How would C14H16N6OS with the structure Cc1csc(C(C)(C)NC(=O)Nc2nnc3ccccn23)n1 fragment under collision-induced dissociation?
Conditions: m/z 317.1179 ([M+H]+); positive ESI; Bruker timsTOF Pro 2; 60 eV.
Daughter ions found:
Moderate (5-30%) at m/z 112.0218, 105.0456, 100.0224 [C4H6NS+], 73.0114, 66.0345 [C4H4N+].
Major (30-100%) at m/z 161.0461 [C7H5N4O+], 140.0532 [C7H10NS+], 93.0453.
Ion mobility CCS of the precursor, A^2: 175.6
